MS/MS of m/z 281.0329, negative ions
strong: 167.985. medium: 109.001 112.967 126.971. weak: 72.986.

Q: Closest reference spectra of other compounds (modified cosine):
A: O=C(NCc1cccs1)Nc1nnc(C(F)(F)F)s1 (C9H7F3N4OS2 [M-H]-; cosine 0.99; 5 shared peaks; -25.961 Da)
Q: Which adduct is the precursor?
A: [M-H]-
Q: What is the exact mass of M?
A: 282.0398
Q: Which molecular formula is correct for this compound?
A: C8H9F3N4O2S
Q: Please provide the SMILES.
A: O=C(Nc1nnc(C(F)(F)F)s1)NC1CC(O)C1
Q: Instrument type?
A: Bruker timsTOF Pro 2
Q: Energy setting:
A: 40 eV
Q: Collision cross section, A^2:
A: 153.2
